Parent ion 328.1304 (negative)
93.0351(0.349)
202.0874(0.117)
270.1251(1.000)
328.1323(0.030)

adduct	[M-H]-
formula	C17H19N3O4
precursor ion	C17H18N3O4-
fragments	270.1251 C15H16N3O2-, 202.0874 C12H12NO2-, 93.0351 C6H5O-
smiles	C1CC(NC(=O)c2ccc(OCC(=O)O)cc2)C(n2cccn2)C1
instrument	Bruker timsTOF Pro 2
collision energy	stepped 20/40/60 eV
ccs	186.9
